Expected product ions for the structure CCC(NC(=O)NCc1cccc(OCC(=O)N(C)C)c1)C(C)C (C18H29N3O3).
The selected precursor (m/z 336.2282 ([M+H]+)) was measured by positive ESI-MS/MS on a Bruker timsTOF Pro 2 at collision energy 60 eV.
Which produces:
#1 65.039 / 0.03
#2 77.038 / 0.36
#3 79.054 / 0.05
#4 86.060 / 0.10
#5 91.054 / 1.00
#6 93.070 / 0.25
#7 94.068 / 0.06
#8 121.065 / 0.19
CCS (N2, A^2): 176.8
